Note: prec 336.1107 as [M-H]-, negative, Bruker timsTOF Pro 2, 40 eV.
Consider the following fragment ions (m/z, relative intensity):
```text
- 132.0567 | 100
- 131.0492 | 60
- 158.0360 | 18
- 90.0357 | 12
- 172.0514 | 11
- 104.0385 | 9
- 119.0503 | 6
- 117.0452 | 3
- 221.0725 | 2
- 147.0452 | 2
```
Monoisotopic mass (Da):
337.1175
The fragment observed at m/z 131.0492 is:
C9H7O-
Fragment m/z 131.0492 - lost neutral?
C8H7N5O2
Anyone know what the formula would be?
C17H15N5O3
What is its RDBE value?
13
Translate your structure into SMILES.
O=C(CCc1ccc2c(c1)OCO2)Nc1cccc(-n2cnnn2)c1
Proposed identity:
3-(1,3-dioxaindan-5-yl)-N-[3-(1H-1,2,3,4-tetrazol-1-yl)phenyl]propanamide
